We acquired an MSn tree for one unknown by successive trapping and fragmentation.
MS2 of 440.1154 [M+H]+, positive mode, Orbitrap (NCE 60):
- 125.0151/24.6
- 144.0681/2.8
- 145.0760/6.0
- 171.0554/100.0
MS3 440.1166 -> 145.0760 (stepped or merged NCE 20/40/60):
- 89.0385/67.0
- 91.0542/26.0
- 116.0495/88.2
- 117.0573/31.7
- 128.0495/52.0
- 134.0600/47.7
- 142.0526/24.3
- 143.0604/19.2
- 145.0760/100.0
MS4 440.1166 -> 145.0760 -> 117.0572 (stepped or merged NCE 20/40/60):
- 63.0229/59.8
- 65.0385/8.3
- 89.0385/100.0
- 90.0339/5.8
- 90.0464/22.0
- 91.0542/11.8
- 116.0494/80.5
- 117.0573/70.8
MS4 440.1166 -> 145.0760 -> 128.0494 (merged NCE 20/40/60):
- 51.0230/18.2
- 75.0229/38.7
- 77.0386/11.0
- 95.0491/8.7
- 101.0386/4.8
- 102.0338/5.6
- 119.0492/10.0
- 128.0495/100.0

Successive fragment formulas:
C26H19ClN3O2+ -(C17H10ClNO2)-> C9H9N2+ -(CH2N)-> C8H7N+
C26H19ClN3O2+ -(C17H10ClNO2)-> C9H9N2+ -(H3N)-> C9H6N+
formula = C26H18ClN3O2
name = Entasobulin
smiles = O=C(Nc1ccc2ncccc2c1)C(=O)c1cn(Cc2ccc(Cl)cc2)c2ccccc12
